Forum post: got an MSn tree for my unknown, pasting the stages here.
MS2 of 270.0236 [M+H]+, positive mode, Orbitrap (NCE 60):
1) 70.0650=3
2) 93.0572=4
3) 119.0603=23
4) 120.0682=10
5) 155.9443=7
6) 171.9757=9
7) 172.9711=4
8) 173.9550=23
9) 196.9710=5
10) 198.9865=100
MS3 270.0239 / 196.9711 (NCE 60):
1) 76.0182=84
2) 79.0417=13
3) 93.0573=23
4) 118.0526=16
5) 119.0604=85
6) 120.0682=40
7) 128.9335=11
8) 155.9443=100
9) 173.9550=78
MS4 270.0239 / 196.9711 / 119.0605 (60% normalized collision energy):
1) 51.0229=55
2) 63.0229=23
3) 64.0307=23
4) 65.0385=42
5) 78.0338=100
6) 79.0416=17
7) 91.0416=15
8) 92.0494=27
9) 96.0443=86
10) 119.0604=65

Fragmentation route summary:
C10H13BrN3O+, minus C3H7NO gives C7H6BrN2+
FORMULA: C10H12BrN3O
SMILES: CC1C(=O)NCCN1c1ccc(Br)cn1
